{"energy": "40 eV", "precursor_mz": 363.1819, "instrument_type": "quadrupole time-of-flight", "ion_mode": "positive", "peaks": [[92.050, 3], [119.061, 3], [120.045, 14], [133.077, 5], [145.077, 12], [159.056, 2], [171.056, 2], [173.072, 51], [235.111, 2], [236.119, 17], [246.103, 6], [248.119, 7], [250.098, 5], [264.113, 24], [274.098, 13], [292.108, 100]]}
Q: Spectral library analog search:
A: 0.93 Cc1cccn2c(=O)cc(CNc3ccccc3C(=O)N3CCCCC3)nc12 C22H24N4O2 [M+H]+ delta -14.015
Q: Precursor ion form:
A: [M+H]+
Q: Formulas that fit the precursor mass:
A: C14H27F4N2O2P (0.0 ppm), C21H22N4O2 (+1.0 ppm), C18H26ClF3N2 (+2.7 ppm), C17H28ClFN2O3 (-7.2 ppm); 67 CHNOPSFCl formulas within 10 ppm
Q: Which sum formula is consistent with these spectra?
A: C21H22N4O2
Q: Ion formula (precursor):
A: C21H23N4O2+
Q: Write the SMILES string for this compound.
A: Cc1cccn2c(=O)cc(CNc3ccccc3C(=O)N3CCCC3)nc12
